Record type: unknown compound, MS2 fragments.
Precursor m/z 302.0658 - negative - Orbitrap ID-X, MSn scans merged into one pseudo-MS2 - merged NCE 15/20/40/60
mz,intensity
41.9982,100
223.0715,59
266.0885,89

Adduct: [M+Cl]-
Fragments: 266.0885 C10H12N5O4-, 223.0715 C10H11N2O4-, 41.9982 CNO-
Diagnostic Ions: 41.9982 = cyanate
Formula: C10H13N5O4
Class: Pyrimidine nucleosides / Pyrimidine 2,3-dideoxyribonucleosides
Name: zidovudine [azt]
Smiles: Cc1cn(C2CC(N=[N+]=[N-])C(CO)O2)c(=O)[nH]c1=O
